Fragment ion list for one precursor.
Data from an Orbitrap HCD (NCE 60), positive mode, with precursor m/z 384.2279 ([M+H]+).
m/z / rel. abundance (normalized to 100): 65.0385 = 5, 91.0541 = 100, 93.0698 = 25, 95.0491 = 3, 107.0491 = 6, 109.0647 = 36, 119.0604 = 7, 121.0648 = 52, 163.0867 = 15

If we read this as [M+H]+, the neutral should be 384.2279 - 1.0073 = 383.2206 Da.
Even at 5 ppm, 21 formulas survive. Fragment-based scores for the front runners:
C22H29N3O3 -0.7 ppm, 100%
C17H30ClN7O +1.5 ppm, 100%
C16H30N7O2P +2.0 ppm, 100%
C15H29N9OS -2.5 ppm, 100%
C15H26FN9O2 +3.3 ppm, 100%
Rather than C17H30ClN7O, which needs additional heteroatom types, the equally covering C22H29N3O3 is selected (-0.7 ppm, RDBE 10).
My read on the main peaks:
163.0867 C9H11N2O+, loss of C13H19NO2
121.0648 C8H9O+, loss of C14H21N3O2
119.0604 C7H7N2+, loss of C15H23NO3
109.0647 C7H9O+, loss of C15H21N3O2
107.0491 C7H7O+, loss of C15H23N3O2
93.0698 C7H9+, loss of C15H21N3O3
91.0541 C7H7+, loss of C15H23N3O3; benzyl/tropylium
Q: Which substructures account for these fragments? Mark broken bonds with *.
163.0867 *C(=O)c1c2c(nn1C)CCCC2
121.0648 *Cc1ccccc1OC
119.0604 *c1c2c(nn1*)CCCC2
109.0647 *c1ccccc1OC
Correct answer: COc1ccccc1CN(CC1CCCO1)C(=O)c1c2c(nn1C)CCCC2 with formula C22H29N3O3
